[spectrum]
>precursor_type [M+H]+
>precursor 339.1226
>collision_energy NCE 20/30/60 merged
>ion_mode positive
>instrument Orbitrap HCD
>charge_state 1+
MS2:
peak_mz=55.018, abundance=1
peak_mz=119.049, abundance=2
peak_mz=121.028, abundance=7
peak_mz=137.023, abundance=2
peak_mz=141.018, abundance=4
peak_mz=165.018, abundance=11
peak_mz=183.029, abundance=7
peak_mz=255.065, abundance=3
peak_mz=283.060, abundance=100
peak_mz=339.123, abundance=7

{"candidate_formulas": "C20H18O5 (-0.3 ppm), C12H22N2O7S (+1.6 ppm), C8H21F2N4O6P (-4.0 ppm), C11H17F3N6OS (+4.9 ppm); 40 CHNOPSFCl formulas within 5 ppm", "formula": "C20H18O5", "rdbe": "12", "class": "Isoflavonoids", "np_class": "Shikimates and Phenylpropanoids; Isoflavonoids", "smiles": "c12c(O)c(CC=C(C)C)c(O)cc1occ(-c1ccc(O)cc1)c2=O", "name": "Wighteone"}
